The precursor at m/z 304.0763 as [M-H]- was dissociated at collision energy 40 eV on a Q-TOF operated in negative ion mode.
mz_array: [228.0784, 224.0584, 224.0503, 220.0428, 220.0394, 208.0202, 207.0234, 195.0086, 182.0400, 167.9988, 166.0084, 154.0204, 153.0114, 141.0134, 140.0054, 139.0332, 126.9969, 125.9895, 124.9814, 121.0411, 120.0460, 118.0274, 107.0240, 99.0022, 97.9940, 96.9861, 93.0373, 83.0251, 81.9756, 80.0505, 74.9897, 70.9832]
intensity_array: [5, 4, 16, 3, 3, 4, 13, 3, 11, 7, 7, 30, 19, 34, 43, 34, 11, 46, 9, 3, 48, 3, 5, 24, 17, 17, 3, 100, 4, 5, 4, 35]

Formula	C14H15N3O3S
Precursor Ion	C14H14N3O3S-
Groups	amide, furan, thiazole
Smiles	CC(=O)Nc1nc(C(=O)N(Cc2ccco2)C2CC2)cs1
Name	N-cyclopropyl-2-acetamido-N-[(furan-2-yl)methyl]-1,3-thiazole-4-carboxamide
